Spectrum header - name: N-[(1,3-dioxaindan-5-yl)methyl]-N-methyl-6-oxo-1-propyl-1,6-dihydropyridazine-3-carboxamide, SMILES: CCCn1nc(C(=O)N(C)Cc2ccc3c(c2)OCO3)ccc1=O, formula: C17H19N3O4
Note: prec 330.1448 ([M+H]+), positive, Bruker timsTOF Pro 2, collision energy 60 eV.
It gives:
135.045 <999> <C8H7O2+>
77.039 <429> <C6H5+>
105.034 <201> <C7H5O+>
79.054 <128> <C6H7+>
CCS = 176.8
